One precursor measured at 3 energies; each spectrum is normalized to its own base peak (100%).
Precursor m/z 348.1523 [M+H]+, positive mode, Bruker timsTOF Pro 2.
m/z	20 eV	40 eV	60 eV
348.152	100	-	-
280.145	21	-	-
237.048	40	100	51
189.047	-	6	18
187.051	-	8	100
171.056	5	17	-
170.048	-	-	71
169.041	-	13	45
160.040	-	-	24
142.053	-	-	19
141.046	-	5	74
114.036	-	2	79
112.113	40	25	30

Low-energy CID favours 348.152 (C18H20F2N3O2+), whereas high-energy CID favours 187.051 (C10H7N2O2+).
- For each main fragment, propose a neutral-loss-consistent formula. 237.048 C11H7F2N2O2+; 187.051 C10H7N2O2+; 112.113 C7H14N+
- Formula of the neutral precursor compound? C18H19F2N3O2
- 2D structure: O=C(c1c[nH]nc1-c1cccc(OC(F)F)c1)N1CCCC2(CC2)C1
